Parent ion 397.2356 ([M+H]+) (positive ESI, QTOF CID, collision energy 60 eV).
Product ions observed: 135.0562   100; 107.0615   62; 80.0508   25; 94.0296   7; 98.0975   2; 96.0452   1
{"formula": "C21H28N6O2", "name": "N-[1-(2,4-dimethylpyrimidine-5-carbonyl)azepan-4-yl]-N,2,4-trimethylpyrimidine-5-carboxamide", "smiles": "Cc1ncc(C(=O)N2CCCC(N(C)C(=O)c3cnc(C)nc3C)CC2)c(C)n1"}
